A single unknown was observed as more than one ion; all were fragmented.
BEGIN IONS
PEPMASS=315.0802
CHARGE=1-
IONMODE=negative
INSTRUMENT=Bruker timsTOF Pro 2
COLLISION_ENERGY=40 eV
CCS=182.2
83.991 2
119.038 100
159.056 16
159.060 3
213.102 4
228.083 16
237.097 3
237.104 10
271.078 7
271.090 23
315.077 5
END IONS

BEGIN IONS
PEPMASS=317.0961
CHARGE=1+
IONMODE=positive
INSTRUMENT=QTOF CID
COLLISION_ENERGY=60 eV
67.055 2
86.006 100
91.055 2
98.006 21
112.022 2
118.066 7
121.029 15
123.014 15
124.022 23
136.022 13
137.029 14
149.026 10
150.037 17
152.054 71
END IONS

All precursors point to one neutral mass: 316.0875 from 315.0802 as [M-H]-, 316.0888 from 317.0961 as [M+H]+.
1. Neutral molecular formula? C16H16N2O3S
2. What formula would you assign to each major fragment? from the [M-H]- precursor, 271.090 C15H15N2OS-, 119.038 C7H5NO-
3. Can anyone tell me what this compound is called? 3-{[1-(1,3-thiazol-2-yl)cyclopentyl]carbamoyl}benzoic acid
4. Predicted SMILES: c1(C(=O)O)cccc(C(=O)NC2(c3nccs3)CCCC2)c1
